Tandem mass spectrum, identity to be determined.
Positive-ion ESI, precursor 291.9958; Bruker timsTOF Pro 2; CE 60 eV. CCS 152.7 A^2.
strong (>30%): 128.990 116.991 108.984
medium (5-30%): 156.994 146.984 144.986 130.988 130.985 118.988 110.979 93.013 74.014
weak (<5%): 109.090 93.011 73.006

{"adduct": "[M+H]+", "formula": "C9H7ClFN3O3S", "smiles": "Cc1nonc1NS(=O)(=O)c1ccc(F)cc1Cl", "name": "2-chloro-4-fluoro-N-(4-methyl-1,2,5-oxadiazol-3-yl)benzene-1-sulfonamide"}
